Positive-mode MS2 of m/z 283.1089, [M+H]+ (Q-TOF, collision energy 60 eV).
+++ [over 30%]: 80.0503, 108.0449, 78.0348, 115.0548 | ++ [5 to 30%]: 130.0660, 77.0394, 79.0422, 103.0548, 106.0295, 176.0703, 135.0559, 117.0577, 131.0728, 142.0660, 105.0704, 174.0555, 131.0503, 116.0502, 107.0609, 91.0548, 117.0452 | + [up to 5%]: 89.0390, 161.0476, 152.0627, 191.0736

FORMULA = C16H14N2O3
SMILES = O=C(O)c1ccc2c(c1)CN(C(=O)c1cccnc1)CC2
